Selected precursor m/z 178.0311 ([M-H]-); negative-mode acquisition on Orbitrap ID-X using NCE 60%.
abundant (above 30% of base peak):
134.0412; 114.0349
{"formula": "C9H6FNO2", "smiles": "O=C(O)c1c[nH]c2cccc(F)c12", "name": "4-FLUORO-1H-INDOLE-3-CARBOXYLIC ACID"}
